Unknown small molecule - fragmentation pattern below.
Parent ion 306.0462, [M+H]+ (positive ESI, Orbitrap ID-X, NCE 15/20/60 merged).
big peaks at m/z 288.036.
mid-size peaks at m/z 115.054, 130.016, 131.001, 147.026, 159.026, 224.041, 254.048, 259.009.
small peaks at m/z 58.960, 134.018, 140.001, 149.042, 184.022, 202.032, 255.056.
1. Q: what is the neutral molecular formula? C14H12ClN3OS
2. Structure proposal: OC(CNc1ncc(Cl)cn1)c1csc2ccccc12
